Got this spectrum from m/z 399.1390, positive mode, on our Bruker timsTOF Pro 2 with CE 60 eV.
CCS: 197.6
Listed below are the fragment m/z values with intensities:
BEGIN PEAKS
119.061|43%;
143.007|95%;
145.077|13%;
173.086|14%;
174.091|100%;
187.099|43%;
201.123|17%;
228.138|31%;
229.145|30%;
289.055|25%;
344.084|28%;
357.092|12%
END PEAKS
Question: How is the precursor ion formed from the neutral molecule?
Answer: [M+H]+
Question: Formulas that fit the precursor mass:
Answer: C26H19FO3 (-0.2 ppm), C10H23Cl2F3N8O (-1.7 ppm), C21H20ClFN4O (+1.9 ppm), C12H24FN6O4PS (+4.0 ppm); 164 CHNOPSFCl formulas within 10 ppm
Question: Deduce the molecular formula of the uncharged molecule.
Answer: C21H20ClFN4O
Question: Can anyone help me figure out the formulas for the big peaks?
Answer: 357.092 C18H15ClFN4O+, 344.084 C17H14ClFN4O+, 229.145 C13H17N4+, 143.007 C7H5ClF+
Question: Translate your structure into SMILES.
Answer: O=C(Cc1c(F)cccc1Cl)Nc1cccc(-c2nnc3n2CCCCC3)c1
